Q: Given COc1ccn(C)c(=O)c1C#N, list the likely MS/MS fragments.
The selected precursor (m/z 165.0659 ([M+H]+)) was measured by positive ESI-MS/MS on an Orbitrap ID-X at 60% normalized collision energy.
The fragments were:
42.034 67
55.018 19
67.041 14
68.049 17
82.028 100
83.013 21
84.044 72
93.045 16 C5H5N2+
108.044 16 C6H6NO+
110.060 15 C6H8NO+
138.055 18 C7H8NO2+
